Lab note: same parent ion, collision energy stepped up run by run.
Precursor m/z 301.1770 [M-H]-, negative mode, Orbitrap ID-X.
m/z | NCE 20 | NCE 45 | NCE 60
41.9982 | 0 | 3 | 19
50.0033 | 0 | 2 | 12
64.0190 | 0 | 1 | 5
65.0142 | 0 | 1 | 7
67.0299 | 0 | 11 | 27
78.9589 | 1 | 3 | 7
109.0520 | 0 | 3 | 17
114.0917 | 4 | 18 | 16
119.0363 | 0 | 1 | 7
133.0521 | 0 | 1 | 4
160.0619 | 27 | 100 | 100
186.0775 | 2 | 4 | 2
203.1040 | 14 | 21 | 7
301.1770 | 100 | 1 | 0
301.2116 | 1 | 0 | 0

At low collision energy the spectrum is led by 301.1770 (C15H21N6O-); at high energy, 160.0619 (C7H6N5-) takes over.
Fragments	203.1040 C9H11N6-, 160.0619 C7H6N5-, 114.0917 C6H12NO-, 67.0299 C3H3N2-, 50.0033 C3N-, 41.9982 CNO-
Formula	C15H22N6O
Smiles	CCC(CC)C(=O)NCCNc1ccc(-n2cccn2)nn1
Name	2-ethyl-N-(2-{[6-(1H-pyrazol-1-yl)-3-pyridazinyl]amino}ethyl)butanamide
